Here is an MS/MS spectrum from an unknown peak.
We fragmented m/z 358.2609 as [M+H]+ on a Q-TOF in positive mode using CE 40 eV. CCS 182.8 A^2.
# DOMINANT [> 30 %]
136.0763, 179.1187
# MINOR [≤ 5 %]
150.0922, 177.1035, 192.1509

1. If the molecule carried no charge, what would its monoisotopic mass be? 357.2529
2. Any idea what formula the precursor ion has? C20H32N5O+
3. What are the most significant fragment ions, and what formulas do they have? 179.1187 C10H15N2O+; 136.0763 C8H10NO+
4. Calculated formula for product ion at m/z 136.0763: C8H10NO+
5. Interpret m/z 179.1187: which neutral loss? C10H17N3
6. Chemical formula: C20H31N5O
7. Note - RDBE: 8
8. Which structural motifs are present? methoxy; tertiary amine; pyridine; piperidine; pyrazole
9. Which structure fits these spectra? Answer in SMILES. COc1cc(C)nc(CN(C)CC2CCCN(C)C2c2ccnn2C)c1
